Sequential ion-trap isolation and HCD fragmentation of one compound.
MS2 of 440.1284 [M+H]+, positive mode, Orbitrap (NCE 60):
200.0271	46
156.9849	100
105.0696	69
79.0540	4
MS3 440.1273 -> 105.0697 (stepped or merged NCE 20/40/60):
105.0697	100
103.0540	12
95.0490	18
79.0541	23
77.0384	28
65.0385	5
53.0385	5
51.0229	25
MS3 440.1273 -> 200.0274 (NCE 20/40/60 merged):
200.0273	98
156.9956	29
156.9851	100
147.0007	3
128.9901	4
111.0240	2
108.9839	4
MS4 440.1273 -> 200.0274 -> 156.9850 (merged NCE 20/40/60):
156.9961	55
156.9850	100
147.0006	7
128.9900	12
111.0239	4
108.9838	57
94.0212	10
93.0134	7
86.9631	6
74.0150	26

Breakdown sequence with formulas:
C22H20ClFN5O2+ -(C14H11ClFN5O2)-> C8H9+
C22H20ClFN5O2+ -(C13H12N4O)-> C9H8ClFNO+ -(C2H5N)-> C7H3ClFO+
- what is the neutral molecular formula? C22H19ClFN5O2
- Identify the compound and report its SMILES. Cc1cccc(Cn2cnc3c(cnn3CCNC(=O)c3c(F)cccc3Cl)c2=O)c1
